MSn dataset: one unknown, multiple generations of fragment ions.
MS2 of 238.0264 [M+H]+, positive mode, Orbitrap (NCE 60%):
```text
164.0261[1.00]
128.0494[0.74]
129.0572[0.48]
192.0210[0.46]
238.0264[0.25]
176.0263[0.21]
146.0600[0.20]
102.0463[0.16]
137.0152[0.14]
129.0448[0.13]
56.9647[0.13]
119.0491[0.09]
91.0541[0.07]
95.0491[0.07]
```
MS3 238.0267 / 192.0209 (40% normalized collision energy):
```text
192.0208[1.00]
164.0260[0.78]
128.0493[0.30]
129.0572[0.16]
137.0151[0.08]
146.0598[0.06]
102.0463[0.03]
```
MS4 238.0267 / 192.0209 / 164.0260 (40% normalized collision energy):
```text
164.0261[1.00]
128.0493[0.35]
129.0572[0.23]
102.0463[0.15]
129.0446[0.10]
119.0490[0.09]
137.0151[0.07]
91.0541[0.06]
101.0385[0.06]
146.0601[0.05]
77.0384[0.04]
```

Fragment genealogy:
C11H9ClNO3+, minus CH2O2 gives C10H7ClNO+, minus CO gives C9H7ClN+
{"formula": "C11H8ClNO3", "smiles": "Cn1cc(C(=O)O)c(=O)c2cc(Cl)ccc21"}
